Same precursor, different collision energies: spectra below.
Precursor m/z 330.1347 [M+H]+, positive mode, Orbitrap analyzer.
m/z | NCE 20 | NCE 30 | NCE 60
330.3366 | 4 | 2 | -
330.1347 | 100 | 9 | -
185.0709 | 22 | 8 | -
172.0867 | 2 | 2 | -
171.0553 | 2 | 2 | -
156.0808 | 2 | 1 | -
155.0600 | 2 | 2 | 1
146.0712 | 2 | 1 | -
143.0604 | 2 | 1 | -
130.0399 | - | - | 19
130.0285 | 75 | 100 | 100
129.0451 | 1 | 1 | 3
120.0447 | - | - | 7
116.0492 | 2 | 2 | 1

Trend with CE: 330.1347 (C19H16N5O+) dominant early, 130.0285 (C8H4NO+) dominant late.
{"formula": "C19H15N5O", "smiles": "N#Cc1cccc(C(=O)N2CC(n3cc(-c4ccccc4)nn3)C2)c1"}
